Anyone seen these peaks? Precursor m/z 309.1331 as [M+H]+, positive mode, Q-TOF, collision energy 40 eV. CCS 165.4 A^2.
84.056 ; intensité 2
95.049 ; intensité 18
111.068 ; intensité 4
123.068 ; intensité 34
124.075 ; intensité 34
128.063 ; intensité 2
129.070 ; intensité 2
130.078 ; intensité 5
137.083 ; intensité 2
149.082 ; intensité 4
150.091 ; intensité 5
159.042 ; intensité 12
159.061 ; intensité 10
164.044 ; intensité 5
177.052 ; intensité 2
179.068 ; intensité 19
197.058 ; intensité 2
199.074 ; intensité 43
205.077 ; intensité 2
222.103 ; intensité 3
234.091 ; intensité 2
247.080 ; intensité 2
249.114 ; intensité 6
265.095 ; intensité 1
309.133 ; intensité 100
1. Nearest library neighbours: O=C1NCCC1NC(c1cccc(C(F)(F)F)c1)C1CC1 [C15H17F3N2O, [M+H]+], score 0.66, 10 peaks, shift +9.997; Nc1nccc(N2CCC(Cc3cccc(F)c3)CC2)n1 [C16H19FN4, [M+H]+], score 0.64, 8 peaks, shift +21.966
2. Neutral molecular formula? C15H15F3N4
3. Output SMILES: Nc1cc(N2CCCC2c2ccccc2C(F)(F)F)ncn1
